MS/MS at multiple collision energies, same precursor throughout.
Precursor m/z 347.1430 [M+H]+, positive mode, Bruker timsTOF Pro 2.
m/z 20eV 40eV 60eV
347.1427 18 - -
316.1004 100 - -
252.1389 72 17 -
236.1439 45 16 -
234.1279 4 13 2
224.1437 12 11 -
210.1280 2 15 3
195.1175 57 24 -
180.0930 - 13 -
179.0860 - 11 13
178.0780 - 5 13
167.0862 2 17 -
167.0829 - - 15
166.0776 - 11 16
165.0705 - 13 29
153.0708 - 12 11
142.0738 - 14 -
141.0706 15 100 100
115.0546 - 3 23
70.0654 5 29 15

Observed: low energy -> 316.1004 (C17H18NO3S+) base peak; high energy -> 141.0706 (C11H9+) base peak.
Interpreted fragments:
316.1004 C17H18NO3S+; 252.1389 C17H18NO+; 236.1439 C17H18N+; 234.1279 C17H16N+; 224.1437 C16H18N+; 210.1280 C15H16N+; 195.1175 C15H15+; 180.0930 C6H16N2O2S+
Composition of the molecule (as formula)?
C18H22N2O3S
Structure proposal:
S(=O)(=O)(CC(=O)N1CCCC1Cc1ccc2ccccc2c1)NC
